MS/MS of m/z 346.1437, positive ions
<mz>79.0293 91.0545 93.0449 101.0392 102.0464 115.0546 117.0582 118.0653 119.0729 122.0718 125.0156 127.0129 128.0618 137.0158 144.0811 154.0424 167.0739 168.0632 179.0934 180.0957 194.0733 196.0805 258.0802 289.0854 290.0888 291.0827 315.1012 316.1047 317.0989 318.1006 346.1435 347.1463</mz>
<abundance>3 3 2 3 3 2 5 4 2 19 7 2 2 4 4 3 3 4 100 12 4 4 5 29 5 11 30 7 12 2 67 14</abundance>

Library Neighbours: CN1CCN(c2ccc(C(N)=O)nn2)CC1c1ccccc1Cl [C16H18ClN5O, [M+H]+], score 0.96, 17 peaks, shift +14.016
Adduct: [M+H]+
Neutral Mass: 345.1356
Formula: C17H20ClN5O
Smiles: c1(C(=O)NC)ccc(N2CCN(C)C(c3ccccc3Cl)C2)nn1
Instrument: Bruker timsTOF Pro 2
Collision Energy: stepped 20/40/60 eV
Ccs: 183.2
